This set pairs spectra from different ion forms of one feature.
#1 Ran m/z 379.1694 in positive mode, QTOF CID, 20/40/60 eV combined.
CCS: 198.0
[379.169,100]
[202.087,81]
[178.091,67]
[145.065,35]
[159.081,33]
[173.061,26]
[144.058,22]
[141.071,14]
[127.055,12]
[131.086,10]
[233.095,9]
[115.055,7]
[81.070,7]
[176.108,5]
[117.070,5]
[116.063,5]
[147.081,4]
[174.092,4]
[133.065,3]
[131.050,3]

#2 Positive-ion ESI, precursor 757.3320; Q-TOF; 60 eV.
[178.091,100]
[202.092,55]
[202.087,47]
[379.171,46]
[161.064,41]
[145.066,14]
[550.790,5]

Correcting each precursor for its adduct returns 378.1621 from 379.1694 as [M+H]+, 378.1624 from 757.3320 as [2M+H]+.
Provide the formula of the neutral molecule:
C19H26N2O4S
Propose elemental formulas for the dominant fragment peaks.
from the [M+H]+ precursor, 202.087 C12H12NO2+; 178.091 C7H16NO2S+; 173.061 C11H9O2+; 159.081 C11H11O+; 145.065 C10H9O+
Can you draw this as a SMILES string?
CS(=O)(=O)C1CCC(NC(=O)N2CC=C(c3ccc(O)cc3)CC2)CC1
